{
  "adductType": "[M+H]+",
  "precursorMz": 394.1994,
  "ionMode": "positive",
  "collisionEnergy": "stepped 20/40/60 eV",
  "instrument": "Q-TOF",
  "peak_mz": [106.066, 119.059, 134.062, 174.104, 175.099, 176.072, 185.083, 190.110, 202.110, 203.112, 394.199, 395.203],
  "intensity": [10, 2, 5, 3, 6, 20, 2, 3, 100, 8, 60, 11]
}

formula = C20H23N7O2
smiles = CCc1nnc(C2CN(C(=O)c3cccc(CNC(C)=O)c3)Cc3c[nH]nc32)[nH]1
